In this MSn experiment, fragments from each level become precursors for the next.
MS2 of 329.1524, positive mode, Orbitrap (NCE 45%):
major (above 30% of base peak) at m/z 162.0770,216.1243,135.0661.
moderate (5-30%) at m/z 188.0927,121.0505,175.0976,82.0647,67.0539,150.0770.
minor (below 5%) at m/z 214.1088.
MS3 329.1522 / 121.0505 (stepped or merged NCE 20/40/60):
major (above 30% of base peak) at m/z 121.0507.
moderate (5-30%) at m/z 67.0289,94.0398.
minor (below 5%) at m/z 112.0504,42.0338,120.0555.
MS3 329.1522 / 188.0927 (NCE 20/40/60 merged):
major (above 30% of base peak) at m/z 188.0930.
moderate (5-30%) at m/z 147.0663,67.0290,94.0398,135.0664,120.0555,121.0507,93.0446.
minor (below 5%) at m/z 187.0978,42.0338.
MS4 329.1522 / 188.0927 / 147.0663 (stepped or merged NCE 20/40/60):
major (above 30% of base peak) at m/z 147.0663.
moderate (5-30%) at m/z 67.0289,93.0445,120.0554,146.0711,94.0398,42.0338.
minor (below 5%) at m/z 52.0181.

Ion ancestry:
C16H18FN6O+, minus C11H13FN2O gives C5H5N4+
C16H18FN6O+, minus C7H8FNO gives C9H10N5+, minus C2H3N gives C7H7N4+
adduct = [M+H]+
formula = C16H17FN6O
smiles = Cc1nnc2c(N3CCC(COc4ccc(F)cn4)C3)nccn12
name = 5-fluoro-2-[(1-{3-methyl-[1,2,4]triazolo[4,3-a]pyrazin-8-yl}pyrrolidin-3-yl)methoxy]pyridine
